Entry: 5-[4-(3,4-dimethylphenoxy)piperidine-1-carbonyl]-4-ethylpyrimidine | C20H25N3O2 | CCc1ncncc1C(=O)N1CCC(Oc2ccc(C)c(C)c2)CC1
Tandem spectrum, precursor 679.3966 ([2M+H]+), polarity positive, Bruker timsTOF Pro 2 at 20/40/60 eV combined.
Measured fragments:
DOMINANT, > 30 % at m/z 340.202.
INTERMEDIATE, 5–30 % at m/z 135.055; 206.156; 218.129.
MINOR, ≤ 5 % at m/z 82.064.
